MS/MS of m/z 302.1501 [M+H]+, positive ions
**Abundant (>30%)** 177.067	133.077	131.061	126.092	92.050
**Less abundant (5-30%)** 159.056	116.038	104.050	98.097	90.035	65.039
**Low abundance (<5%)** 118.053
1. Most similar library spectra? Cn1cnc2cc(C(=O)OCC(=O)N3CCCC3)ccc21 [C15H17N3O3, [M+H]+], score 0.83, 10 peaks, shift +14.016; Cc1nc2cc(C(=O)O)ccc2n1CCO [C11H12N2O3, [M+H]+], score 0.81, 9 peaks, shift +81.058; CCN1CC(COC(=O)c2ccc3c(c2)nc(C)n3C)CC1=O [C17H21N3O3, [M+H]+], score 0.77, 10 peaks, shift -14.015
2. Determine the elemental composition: C16H19N3O3
3. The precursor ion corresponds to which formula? C16H20N3O3+
4. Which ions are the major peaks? 177.067 C9H9N2O2+, 133.077 C8H9N2+, 131.061 C8H7N2+, 126.092 C7H12NO+, 92.050 C6H6N+
5. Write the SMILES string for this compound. Cn1cnc2cc(C(=O)OCCN3CCCCC3=O)ccc21
6. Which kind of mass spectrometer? Bruker timsTOF Pro 2
7. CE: 60 eV
8. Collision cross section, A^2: 173.7
